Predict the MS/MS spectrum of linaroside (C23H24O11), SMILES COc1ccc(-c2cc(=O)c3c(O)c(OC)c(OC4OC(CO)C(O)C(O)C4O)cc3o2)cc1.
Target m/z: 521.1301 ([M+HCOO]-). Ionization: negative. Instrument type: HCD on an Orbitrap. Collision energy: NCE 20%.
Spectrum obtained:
313.071 100 C17H13O6-
475.124 77 C23H23O11-
44.998 4 CHO2-
